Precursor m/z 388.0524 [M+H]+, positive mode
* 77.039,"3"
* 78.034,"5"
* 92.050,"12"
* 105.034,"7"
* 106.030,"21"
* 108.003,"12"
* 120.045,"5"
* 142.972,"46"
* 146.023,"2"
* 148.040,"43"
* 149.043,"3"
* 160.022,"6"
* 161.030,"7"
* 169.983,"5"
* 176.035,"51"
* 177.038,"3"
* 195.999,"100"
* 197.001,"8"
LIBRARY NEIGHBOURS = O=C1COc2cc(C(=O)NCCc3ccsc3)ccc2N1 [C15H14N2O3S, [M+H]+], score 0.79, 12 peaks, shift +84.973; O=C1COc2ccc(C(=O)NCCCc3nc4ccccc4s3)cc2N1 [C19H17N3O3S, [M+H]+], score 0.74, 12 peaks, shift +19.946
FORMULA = C18H14ClN3O3S
FRAGMENTS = 195.999 C9H7ClNS+; 176.035 C9H6NO3+; 148.040 C8H6NO2+; 106.030 C6H4NO+; 92.050 C6H6N+
RDBE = 13
SMILES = O=C1COc2ccc(C(=O)NCCc3nc4cc(Cl)ccc4s3)cc2N1
NAME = N-[2-(5-chloro-1,3-benzothiazol-2-yl)ethyl]-3-oxo-3,4-dihydro-2H-1,4-benzoxazine-6-carboxamide
INSTRUMENT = Bruker timsTOF Pro 2
COLLISION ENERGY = 60 eV
CCS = 194.6
